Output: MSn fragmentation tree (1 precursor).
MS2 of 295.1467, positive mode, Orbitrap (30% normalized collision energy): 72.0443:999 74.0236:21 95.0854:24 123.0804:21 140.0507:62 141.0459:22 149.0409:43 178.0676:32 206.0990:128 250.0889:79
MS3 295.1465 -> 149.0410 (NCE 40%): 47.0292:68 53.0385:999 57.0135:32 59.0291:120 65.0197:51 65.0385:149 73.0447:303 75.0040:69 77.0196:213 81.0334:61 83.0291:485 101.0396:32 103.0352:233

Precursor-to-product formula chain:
C12H21F2N2O4+ -(C6H14N2O2)-> C6H7F2O2+
adduct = [M+H]+
formula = C12H20F2N2O4
smiles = CCOC(=O)C(F)(F)C1(O)CCN(C(=O)N(C)C)CC1
